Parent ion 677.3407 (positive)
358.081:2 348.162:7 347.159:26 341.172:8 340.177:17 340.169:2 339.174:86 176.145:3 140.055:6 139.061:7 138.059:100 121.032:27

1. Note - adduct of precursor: [2M+H]+
2. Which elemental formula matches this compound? C17H26N2O3S
3. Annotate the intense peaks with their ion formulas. 339.174 C17H27N2O3S+; 138.059 C4H12NO2S+; 121.032 C4H9O2S+
4. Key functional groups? sulfone; urea; benzene ring
5. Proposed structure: CS(=O)(=O)CCCNC(=O)NC1CCCC1Cc1ccccc1
6. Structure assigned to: 1-(2-benzylcyclopentyl)-3-(3-methanesulfonylpropyl)urea
7. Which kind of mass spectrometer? Bruker timsTOF Pro 2
8. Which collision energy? stepped 20/40/60 eV
9. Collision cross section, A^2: 255.8
